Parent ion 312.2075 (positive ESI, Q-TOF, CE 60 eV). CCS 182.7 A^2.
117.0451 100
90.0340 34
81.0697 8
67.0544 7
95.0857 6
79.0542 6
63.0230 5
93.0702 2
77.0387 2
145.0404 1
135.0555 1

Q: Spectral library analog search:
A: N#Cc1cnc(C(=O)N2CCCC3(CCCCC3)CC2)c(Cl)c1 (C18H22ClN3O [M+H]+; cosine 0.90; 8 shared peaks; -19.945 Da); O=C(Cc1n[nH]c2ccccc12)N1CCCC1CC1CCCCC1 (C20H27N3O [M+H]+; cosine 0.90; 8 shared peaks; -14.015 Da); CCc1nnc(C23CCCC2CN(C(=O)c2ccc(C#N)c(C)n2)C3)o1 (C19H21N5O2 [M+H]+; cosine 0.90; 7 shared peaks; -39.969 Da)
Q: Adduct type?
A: [M+H]+
Q: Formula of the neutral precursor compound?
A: C19H25N3O
Q: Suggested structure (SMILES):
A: Cc1nc(C(=O)N2CCCC2CC2CCCCC2)ccc1C#N
Q: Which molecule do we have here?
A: 6-[2-(cyclohexylmethyl)pyrrolidine-1-carbonyl]-2-methylpyridine-3-carbonitrile
